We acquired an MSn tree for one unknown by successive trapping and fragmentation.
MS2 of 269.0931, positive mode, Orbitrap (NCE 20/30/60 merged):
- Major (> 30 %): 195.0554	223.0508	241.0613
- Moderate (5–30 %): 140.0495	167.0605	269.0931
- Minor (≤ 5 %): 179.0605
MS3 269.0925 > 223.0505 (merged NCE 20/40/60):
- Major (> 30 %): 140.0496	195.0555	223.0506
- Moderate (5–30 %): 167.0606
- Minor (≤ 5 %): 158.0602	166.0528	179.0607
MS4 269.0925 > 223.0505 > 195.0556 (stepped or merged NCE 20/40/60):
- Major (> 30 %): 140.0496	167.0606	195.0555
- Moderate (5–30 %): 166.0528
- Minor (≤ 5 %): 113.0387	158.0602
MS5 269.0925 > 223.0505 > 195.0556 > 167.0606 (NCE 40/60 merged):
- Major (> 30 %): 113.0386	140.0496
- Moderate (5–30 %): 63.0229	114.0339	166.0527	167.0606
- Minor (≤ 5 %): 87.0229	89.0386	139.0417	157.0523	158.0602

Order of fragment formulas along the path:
C15H13N2O3+ -(C2H6O)-> C13H7N2O2+ -(CO)-> C12H7N2O+ -(CO)-> C11H7N2+
{"adduct": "[M+H]+", "formula": "C15H12N2O3", "smiles": "CCOC(=O)c1c[nH]c2c(ccc3cccnc32)c1=O"}
